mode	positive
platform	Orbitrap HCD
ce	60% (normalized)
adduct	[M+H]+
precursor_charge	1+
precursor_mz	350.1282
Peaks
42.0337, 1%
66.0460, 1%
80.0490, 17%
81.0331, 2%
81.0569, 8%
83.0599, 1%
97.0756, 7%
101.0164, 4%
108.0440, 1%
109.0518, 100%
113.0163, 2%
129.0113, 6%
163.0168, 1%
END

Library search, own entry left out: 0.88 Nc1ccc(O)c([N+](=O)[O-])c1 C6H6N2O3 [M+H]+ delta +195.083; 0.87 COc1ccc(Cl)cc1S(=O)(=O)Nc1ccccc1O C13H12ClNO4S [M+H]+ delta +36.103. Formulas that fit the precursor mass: C15H19N5O3S (+0.2 ppm), C14H21ClFN3O4 (+1.3 ppm), C23H15N3O (-1.7 ppm), C18H15F4N3 (+2.0 ppm), C12H26ClFNO5P (-3.4 ppm); 41 CHNOPSFCl formulas within 5 ppm. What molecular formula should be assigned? C15H19N5O3S. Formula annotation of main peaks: 97.0756 C5H9N2+; 81.0569 C5H7N+; 80.0490 C5H6N+. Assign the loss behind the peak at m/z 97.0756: C10H11N3O3S. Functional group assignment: sulfonamide, furan, imidazole, pyrazole. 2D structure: Cc1cc(C)n(C(CNS(=O)(=O)c2cn(C)cn2)c2ccco2)n1.
